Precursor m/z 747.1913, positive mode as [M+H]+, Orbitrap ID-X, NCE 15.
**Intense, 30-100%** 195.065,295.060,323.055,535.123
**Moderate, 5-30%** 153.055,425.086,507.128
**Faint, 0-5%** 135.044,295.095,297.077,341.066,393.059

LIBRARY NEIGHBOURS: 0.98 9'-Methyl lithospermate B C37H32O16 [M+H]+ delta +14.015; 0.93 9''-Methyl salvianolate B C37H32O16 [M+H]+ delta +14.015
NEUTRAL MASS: 746.1847
FORMULA: C38H34O16
CLASS: Phenylpropanoids and polyketides > 2-arylbenzofuran flavonoids
SMILES: COC(=O)C(Cc1ccc(O)c(O)c1)OC(=O)C=Cc1ccc(O)c2c1C(C(=O)OC(Cc1ccc(O)c(O)c1)C(=O)OC)C(c1ccc(O)c(O)c1)O2
NAME: Dimethyl lithospermate B
REPORTED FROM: Salvia przewalskii, Cynoglossum stylosum
